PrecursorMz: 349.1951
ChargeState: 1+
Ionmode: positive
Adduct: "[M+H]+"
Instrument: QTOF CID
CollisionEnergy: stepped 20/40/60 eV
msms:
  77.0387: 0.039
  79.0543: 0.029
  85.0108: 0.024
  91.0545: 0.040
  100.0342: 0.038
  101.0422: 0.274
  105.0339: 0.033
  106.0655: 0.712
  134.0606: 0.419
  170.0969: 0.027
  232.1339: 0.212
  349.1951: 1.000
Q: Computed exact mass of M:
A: 348.1871
Q: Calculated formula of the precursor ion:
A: C19H29N2O2S+
Q: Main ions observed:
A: 232.1339 C14H18NO2+, 134.0606 C8H8NO+, 106.0655 C7H8N+, 101.0422 C5H9S+, 91.0545 C7H7+
Q: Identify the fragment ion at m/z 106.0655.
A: C7H8N+
Q: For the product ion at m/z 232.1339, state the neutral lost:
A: C5H11NS
Q: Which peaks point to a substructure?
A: 105.0339 = benzoyl, 91.0545 = benzyl/tropylium, 77.0387 = phenyl
Q: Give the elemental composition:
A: C19H28N2O2S
Q: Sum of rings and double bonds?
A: 7
Q: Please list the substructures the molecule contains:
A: amide; alcohol; tertiary amine; thioether; benzene ring; piperidine
Q: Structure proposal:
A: O=C(NC1CCCSC1)c1ccc(CN2CCC(CO)CC2)cc1
